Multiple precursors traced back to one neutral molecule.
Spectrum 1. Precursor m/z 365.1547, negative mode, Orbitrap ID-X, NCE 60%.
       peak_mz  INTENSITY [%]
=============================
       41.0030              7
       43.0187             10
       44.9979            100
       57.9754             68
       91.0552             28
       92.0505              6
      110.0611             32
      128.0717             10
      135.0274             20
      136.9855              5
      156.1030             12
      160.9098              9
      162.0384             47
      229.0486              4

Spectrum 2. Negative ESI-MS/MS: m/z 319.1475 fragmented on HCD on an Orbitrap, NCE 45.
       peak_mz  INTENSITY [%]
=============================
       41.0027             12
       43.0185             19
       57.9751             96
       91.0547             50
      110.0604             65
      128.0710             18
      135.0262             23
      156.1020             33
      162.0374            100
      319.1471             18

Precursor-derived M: 320.1565 from 365.1547 as [M+HCOO]-, 320.1548 from 319.1475 as [M-H]-.
FORMULA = C17H24N2O2S
FRAGMENTS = from the [M+HCOO]- precursor, 162.0384 C9H8NS-; 110.0611 C6H8NO-; 91.0552 C7H7-; 57.9754 CNS-; 44.9979 CHO2-
SMILES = CCOC(=O)C1CCN(C(=S)NCCc2ccccc2)CC1
